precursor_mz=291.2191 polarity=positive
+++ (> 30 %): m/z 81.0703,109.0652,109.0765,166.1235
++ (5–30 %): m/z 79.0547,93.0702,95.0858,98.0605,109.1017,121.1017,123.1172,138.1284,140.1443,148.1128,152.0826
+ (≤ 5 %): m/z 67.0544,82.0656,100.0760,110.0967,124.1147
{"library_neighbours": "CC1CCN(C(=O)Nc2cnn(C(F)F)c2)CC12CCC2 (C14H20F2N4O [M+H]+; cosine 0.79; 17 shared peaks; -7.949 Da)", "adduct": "[M+H]+", "candidate_formulas": "C15H31ClN2O (-2.3 ppm), C16H26N4O (+4.0 ppm), C13H30N4OS (-7.6 ppm); 8 CHNOPSFCl formulas within 10 ppm", "formula": "C16H26N4O", "fragments": "166.1235 C10H16NO+, 109.0652 C7H9O+, 81.0703 C6H9+", "smiles": "CC1CN(C(=O)NCCc2cnn(C)c2)C2CCCCC12", "name": "3-methyl-N-[2-(1-methyl-1H-pyrazol-4-yl)ethyl]-octahydro-1H-indole-1-carboxamide", "instrument": "Bruker timsTOF Pro 2", "collision_energy": "40 eV"}
